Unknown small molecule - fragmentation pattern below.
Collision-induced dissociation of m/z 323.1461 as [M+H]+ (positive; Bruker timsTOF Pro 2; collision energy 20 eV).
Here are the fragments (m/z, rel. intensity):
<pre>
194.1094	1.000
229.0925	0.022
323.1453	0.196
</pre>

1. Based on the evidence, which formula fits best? C14H19FN6S
2. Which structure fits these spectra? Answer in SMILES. CN(Cc1csnn1)CC1CC(F)CN1Cc1cncnc1
